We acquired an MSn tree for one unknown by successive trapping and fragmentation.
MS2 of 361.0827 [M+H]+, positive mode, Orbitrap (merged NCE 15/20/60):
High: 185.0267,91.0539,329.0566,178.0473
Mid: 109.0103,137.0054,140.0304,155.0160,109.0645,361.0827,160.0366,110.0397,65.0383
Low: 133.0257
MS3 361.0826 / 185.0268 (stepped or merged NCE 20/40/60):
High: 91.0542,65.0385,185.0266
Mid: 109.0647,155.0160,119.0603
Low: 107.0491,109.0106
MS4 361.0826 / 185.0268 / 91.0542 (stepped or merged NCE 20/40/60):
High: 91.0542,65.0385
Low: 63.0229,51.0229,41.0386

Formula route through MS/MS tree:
C15H16F3N2O3S+, minus C7H7F3N2 gives C8H9O3S+, minus CH2O3S gives C7H7+
1. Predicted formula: C15H15F3N2O3S
2. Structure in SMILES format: COCc1ccccc1S(=O)(=O)NCc1cccc(C(F)(F)F)n1
